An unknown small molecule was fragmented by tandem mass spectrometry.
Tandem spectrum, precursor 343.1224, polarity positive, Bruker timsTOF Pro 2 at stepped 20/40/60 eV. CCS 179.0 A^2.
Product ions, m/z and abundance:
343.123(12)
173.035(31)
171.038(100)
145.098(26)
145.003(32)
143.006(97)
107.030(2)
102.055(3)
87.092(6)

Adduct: [M+H]+
Neutral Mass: 342.1146
Precursor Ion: C16H21ClFN2O3+
Fragments: 171.038 C9H9ClF+; 145.098 C6H13N2O2+; 87.092 C4H11N2+
Formula: C16H20ClFN2O3
Rdbe: 7
Groups: amide, alcohol, benzene ring, piperazine, aryl fluoride, aryl chloride
Smiles: O=C(CO)N1CCN(C(=O)C(C)(C)c2ccc(Cl)cc2F)CC1
